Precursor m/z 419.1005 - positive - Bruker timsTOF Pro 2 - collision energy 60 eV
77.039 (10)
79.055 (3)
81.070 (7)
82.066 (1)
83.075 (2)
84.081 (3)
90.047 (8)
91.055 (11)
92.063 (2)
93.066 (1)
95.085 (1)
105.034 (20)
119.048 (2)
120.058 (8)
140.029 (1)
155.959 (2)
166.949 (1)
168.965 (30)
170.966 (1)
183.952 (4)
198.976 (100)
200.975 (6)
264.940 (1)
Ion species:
[M+H]+
Best-fit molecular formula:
C17H27BrN2O3S
Assigned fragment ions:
198.976 C8H8BrO+; 168.965 C7H6Br+; 91.055 C7H7+; 90.047 C7H6+; 77.039 C6H5+
Characteristic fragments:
84.081 = tetrahydropyridinium (piperidine type), 77.039 = phenyl
Predicted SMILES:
COc1cc(S(=O)(=O)NC2CC(C)(C)NC(C)(C)C2)c(C)cc1Br
